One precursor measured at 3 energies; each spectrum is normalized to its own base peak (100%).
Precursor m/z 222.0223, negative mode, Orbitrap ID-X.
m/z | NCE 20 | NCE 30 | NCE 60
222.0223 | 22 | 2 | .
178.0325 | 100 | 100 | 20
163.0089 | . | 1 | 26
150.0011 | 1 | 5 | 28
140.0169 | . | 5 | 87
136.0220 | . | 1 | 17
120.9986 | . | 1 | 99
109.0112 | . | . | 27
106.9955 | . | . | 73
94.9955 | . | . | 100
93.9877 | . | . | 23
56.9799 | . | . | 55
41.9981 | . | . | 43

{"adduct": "[M-H]-", "formula": "C10H9NO3S", "smiles": "O=C1CCSc2ccc(C(=O)O)cc2N1", "name": "4-oxo-2,3,4,5-tetrahydro-1,5-benzothiazepine-7-carboxylic acid"}
